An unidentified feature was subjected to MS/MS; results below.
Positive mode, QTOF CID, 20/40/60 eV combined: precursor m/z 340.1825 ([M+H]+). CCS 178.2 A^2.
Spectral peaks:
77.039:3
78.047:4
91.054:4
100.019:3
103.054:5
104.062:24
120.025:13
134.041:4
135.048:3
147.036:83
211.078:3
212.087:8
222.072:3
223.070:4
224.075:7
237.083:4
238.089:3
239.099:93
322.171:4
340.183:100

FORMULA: C20H22FN3O
SMILES: C1CN(Cc2ccc(CNc3ccc(F)cc3C#N)cc2)CCC1O
